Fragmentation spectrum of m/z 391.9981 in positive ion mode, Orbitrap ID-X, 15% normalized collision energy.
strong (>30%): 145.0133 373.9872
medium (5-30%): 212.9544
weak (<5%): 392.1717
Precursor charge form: [M+H]+. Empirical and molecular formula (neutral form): C14H18BrNO3S2. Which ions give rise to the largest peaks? 373.9872 C14H17BrNO2S2+; 212.9544 C8H6BrO2+; 145.0133 C6H9S2+. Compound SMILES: C1CSCC(O)(CNC(=O)c2cc(OC)ccc2Br)CS1.
